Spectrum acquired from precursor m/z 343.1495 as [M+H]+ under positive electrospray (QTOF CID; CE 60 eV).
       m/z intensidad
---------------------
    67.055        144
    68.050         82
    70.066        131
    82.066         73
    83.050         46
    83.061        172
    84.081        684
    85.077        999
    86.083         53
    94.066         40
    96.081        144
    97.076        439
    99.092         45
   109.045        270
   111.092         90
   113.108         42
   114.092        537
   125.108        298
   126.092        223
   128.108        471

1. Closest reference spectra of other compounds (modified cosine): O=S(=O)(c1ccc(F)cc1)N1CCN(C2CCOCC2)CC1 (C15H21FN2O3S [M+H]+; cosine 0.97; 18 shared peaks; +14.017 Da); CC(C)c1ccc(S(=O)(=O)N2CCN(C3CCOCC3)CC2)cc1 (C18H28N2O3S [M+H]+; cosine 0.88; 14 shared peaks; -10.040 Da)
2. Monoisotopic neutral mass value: 342.1413
3. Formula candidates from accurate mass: C16H23FN2O3S (+2.6 ppm), C11H24ClFN6OS (+5.1 ppm), C11H18N8O5 (+6.5 ppm); 62 CHNOPSFCl formulas within 10 ppm
4. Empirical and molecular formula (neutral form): C16H23FN2O3S
5. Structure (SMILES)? Cc1ccc(S(=O)(=O)N2CCN(C3CCOCC3)CC2)cc1F
